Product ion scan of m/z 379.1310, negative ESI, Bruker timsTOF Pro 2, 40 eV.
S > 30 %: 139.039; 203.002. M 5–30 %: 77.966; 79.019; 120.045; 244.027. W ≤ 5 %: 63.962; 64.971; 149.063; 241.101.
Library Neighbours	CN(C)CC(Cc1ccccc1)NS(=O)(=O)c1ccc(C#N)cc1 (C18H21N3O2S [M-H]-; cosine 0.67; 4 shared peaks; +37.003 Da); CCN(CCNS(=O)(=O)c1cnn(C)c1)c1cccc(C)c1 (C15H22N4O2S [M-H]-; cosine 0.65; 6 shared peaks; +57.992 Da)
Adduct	[M-H]-
Candidate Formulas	C14H17F5N6O (-0.3 ppm), C17H27F2O3PS (-1.0 ppm), C18H24N2O5S (-6.1 ppm), C14H27ClF2O7 (-8.1 ppm), C15H25FN2O6S (-9.1 ppm); 123 CHNOPSFCl formulas within 10 ppm
Formula	C18H24N2O5S
Precursor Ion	C18H23N2O5S-
Groups	ester; methoxy; tertiary amine; sulfonamide; benzene ring; furan
Smiles	COC(=O)c1cc(S(=O)(=O)NC(C)C(c2ccccc2)N(C)C)c(C)o1
